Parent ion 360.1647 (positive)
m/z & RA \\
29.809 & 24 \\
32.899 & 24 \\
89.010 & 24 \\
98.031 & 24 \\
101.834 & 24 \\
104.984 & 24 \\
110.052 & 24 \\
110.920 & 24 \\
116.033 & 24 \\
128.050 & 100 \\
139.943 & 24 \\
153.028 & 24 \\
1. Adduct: [M+H]+
2. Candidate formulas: C18H19F2N5O (+4.6 ppm), C11H27FN5O3PS (+5.0 ppm), C14H26N5O2PS (+8.2 ppm), C15H25F4NO2S (+8.9 ppm), C20H20F3N3 (-9.8 ppm); 63 CHNOPSFCl formulas within 10 ppm
3. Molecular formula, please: C18H19F2N5O
4. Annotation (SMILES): CC(NCc1ccnc(OCC(F)F)c1)c1ccc(-n2cncn2)cc1
5. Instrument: Bruker timsTOF Pro 2
6. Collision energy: 40 eV
7. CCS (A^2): 209.4
